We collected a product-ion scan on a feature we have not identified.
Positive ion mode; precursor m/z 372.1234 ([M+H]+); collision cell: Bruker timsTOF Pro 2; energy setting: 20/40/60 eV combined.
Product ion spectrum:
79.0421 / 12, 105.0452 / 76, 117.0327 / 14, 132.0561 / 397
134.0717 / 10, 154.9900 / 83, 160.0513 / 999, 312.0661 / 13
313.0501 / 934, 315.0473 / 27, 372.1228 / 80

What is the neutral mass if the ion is [M+H]+? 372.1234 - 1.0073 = 371.1161 Da.
Accurate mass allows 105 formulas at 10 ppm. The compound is C18H18ClN5O2 (+3.3 ppm, 12 rings plus double bonds).
Candidate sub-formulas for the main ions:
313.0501 C15H10ClN4O2+, loss of C3H9N
160.0513 C8H6N3O+, loss of C10H13ClN2O
132.0561 C7H6N3+, loss of C11H13ClN2O2
The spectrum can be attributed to N-[3-chloro-4-(propylcarbamoyl)phenyl]-1-methyl-1H-pyrazolo[4,3-b]pyridine-6-carboxamide, C18H18ClN5O2, c1(NC(=O)c2cnc3cnn(C)c3c2)ccc(C(=O)NCCC)c(Cl)c1.
